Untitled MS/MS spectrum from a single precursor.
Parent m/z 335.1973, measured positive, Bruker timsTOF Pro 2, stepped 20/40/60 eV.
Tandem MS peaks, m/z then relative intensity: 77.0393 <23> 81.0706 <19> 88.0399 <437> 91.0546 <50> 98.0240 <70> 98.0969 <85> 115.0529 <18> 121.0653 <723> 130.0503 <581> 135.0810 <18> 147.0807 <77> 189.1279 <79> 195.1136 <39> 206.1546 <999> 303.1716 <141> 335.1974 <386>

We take [M+H]+, so the intact neutral weighs 335.1973 - 1.0073 = 334.1900 Da.
10 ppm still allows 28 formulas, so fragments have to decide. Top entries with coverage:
C18H26N2O4 +2.3 ppm, 98%
C12H27N6O3P +5.4 ppm, 92%
C11H23FN8O3 +6.9 ppm, 92%
C18H26N2O4 accounts for the largest share of fragment intensity and is selected (+2.3 ppm, RDBE 7).
Taking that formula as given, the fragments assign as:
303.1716 C17H23N2O3+, loss of methanol (CH4O)
206.1546 C13H20NO+, loss of C5H7NO3
189.1279 C13H17O+, loss of C5H10N2O3
130.0503 C5H8NO3+, loss of C13H19NO
121.0653 C8H9O+, loss of C10H18N2O3
98.0969 C6H12N+, loss of C12H15NO4
88.0399 C3H6NO2+, loss of C15H21NO2
Product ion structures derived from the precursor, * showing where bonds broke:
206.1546 *N1CCCCCC1c1ccc(OC)cc1
189.1279 *CCCCCC(*)c1ccc(OC)cc1
130.0503 *C(=O)CCNC(=O)OC
121.0653 *C(*)c1ccc(OC)cc1
Structure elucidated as c1cc(OC)ccc1C1CCCCCN1C(=O)CCNC(=O)OC; its formula is C18H26N2O4.
